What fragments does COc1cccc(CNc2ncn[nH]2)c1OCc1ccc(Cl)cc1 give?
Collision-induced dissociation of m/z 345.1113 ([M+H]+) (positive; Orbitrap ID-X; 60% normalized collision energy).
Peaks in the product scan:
peakList = [(79.0539,3,"C6H7+"),(85.0505,5,"C2H5N4+"),(91.0539,3,"C7H7+"),(97.0505,5,"C3H5N4+"),(109.0645,4,"C7H9O+"),(122.0359,3),(125.0149,100,"C7H6Cl+"),(137.0594,12,"C8H9O2+")]
